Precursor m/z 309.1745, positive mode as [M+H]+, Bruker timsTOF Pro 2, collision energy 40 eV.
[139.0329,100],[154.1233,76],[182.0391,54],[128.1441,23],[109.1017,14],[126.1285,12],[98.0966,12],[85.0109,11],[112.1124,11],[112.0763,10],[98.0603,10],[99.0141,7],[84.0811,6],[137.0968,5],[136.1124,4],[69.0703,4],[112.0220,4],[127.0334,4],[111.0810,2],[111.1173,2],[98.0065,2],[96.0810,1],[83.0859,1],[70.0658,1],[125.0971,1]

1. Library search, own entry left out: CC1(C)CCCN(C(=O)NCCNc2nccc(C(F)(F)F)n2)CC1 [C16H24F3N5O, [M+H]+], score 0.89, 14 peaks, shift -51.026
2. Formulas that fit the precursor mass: C15H24N4OS (+0.5 ppm), C14H26ClFN2O2 (+1.8 ppm), C12H22F2N4O3 (+4.0 ppm), C20H21FN2 (-5.4 ppm), C7H20F4N8O (-7.8 ppm); 21 CHNOPSFCl formulas within 10 ppm
3. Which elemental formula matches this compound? C15H24N4OS
4. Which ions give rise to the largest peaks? 182.0391 C7H8N3OS+, 154.1233 C9H16NO+, 139.0329 C6H7N2S+, 128.1441 C8H18N+, 109.1017 C8H13+
5. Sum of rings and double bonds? 6
6. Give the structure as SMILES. CC(C)C1CCCCN1C(=O)NCc1nnc(C2CC2)s1
7. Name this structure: N-[(5-cyclopropyl-1,3,4-thiadiazol-2-yl)methyl]-2-(propan-2-yl)piperidine-1-carboxamide
